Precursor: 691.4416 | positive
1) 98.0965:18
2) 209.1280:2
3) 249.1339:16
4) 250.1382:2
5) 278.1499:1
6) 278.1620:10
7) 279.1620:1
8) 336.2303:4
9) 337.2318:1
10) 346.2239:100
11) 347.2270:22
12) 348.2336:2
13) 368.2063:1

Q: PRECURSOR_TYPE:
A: [2M+H]+
Q: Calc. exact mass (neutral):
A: 345.2165
Q: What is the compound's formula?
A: C18H27N5O2
Q: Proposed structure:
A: O=C(C1CC(=O)N(C2CCCC2)C1)N1CCC(Cn2cncn2)CC1
Q: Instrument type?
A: Bruker timsTOF Pro 2
Q: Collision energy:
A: stepped 20/40/60 eV
Q: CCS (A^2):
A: 255.3
